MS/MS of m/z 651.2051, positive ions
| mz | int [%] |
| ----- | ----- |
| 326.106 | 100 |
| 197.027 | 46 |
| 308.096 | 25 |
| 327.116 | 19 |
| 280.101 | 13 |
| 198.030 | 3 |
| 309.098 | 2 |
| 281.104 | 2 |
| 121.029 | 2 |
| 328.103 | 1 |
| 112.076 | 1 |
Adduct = [2M+H]+
Formula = C15H19NO5S
Precursor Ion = C30H39N2O10S2+
Smiles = CCS(=O)(=O)c1ccc(C(=O)N2CCCC(C(=O)O)C2)cc1
Instrument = Bruker timsTOF Pro 2
Collision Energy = 20/40/60 eV combined
Ccs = 237.4
